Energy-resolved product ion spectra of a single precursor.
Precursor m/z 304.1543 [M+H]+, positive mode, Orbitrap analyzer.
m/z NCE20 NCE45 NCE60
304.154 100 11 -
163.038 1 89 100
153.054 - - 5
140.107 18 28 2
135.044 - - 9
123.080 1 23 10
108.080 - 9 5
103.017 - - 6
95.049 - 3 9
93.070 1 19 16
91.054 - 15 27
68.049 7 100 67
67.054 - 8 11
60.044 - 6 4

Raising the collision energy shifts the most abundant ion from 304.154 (C17H22NO4+) to 163.038 (C9H7O3+).
{"formula": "C17H21NO4", "smiles": "COC(=O)c1ccc(C(=O)N2C3CCC2CC(OC)C3)cc1"}
